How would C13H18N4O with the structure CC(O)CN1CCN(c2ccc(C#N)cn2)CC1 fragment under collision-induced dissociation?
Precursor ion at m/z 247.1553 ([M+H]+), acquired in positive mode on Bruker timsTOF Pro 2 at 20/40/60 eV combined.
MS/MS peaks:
76.020 (5, C5H2N+), 84.082 (3, C5H10N+), 102.092 (6, C5H12NO+), 103.030 (33, C6H3N2+), 119.061 (6, C7H7N2+), 120.057 (5, C6H6N3+), 130.042 (3, C7H4N3+), 144.057 (5, C8H6N3+), 146.072 (100, C8H8N3+), 156.057 (3, C9H6N3+), 157.064 (4), 172.088 (38, C10H10N3+), 229.146 (5, C13H17N4+), 247.156 (53, C13H19N4O+)
CCS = 163.1
